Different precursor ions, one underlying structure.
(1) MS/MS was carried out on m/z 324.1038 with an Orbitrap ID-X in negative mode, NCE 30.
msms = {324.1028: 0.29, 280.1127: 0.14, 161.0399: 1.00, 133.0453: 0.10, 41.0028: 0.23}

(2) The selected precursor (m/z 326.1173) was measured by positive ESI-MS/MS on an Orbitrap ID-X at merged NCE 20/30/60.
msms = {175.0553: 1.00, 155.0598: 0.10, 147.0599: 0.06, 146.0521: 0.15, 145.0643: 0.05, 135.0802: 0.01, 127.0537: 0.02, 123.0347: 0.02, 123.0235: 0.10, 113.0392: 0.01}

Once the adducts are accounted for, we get 325.1111 from 324.1038 as [M-H]-, 325.1100 from 326.1173 as [M+H]+.
formula	C19H16FNO3
fragments	from the [M-H]- precursor, 280.1127 C18H15FNO-; 133.0453 C9H6F-
smiles	O=C(O)c1ccc(CNCc2ccc(-c3ccccc3F)o2)cc1
name	4-[({[5-(2-fluorophenyl)furan-2-yl]methyl}amino)methyl]benzoic acid
